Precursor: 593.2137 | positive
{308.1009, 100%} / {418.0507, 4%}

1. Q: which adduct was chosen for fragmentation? [2M+Na]+
2. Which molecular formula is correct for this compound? C15H15N3O3
3. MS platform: Bruker timsTOF Pro 2
4. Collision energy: 20 eV
5. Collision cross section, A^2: 253.0
